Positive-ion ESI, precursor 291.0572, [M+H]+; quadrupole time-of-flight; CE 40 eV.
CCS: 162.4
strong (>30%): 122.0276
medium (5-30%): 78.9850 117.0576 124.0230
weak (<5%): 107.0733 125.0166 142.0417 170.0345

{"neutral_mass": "290.0492", "precursor_ion": "C11H16ClN2O3S+", "fragments": "122.0276 C3H8NO2S+, 117.0576 C8H7N+, 78.9850 CH3O2S+", "formula": "C11H15ClN2O3S", "rdbe": "5", "groups": "amide; sulfonamide; benzene ring; aryl chloride", "smiles": "S(C)(=O)(=O)N(C)CC(=O)Nc1ccc(Cl)cc1C"}
